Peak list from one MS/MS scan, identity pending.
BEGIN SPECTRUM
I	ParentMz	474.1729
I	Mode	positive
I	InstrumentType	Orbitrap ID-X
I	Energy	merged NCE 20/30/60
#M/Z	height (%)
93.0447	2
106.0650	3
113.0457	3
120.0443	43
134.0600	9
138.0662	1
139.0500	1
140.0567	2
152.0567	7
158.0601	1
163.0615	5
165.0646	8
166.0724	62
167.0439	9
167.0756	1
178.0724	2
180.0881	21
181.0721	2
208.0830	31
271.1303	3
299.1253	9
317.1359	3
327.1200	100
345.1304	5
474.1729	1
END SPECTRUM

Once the [M+H]+ adduct is accounted for, M = 474.1729 - 1.0073 = 473.1656 Da.
Considering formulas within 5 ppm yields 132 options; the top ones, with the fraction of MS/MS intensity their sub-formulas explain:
C20H23N7O7 -0.6 ppm, 100%
C16H27F3N5O6P +1.1 ppm, 100%
C22H28N5O3PS +1.2 ppm, 100%
Result: C20H23N7O7 (-0.6 ppm, RDBE 13). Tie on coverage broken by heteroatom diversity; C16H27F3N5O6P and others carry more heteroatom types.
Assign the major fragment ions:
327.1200 C15H15N6O3+, loss of C5H9NO4
299.1253 C14H15N6O2+, loss of C6H9NO5
208.0830 C8H10N5O2+, loss of C12H14N2O5
180.0881 C7H10N5O+, loss of C13H14N2O6
167.0439 C5H5N5O2+, loss of C15H19N2O5
166.0724 C6H8N5O+, loss of C14H16N2O6
165.0646 C6H7N5O+, loss of C14H17N2O6
134.0600 C8H8NO+, loss of C12H16N6O6
120.0443 C7H6NO+, loss of C13H18N6O6
Substructures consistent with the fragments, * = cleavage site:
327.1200 *C(=O)c1ccc(NCC2CNc3[nH]c(N)nc(=O)c3N2C=O)cc1
299.1253 *c1ccc(NCC2CNc3[nH]c(N)nc(=O)c3N2C=O)cc1
208.0830 *CC1CNc2[nH]c(N)nc(=O)c2N1C=O
180.0881 *CC1CNc2[nH]c(N)nc(=O)c2N1*
Answer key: Calcium levofolinate (C20H23N7O7); SMILES Nc1nc(=O)c2c([nH]1)NCC(CNc1ccc(C(=O)NC(CCC(=O)O)C(=O)O)cc1)N2C=O
Biosynthetic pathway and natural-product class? Alkaloids > Pseudoalkaloids > pteridine alkaloids
